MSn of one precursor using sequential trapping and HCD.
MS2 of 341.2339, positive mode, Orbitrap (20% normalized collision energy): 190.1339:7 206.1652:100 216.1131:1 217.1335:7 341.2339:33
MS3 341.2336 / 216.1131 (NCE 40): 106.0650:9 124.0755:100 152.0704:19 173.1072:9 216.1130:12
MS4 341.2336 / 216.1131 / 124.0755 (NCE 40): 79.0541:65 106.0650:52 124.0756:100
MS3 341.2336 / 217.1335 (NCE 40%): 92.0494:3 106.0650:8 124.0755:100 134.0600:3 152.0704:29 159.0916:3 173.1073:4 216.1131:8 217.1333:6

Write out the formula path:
C20H29N4O+, minus C8H15N gives C12H14N3O+, minus C5H4N2 gives C7H10NO+
C20H29N4O+, minus C7H12N2 gives C13H17N2O+
Adduct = [M+H]+
Formula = C20H28N4O
Smiles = CCC(C(=O)Nc1ccc(C)cc1)N1CCC(c2ccn(C)n2)CC1
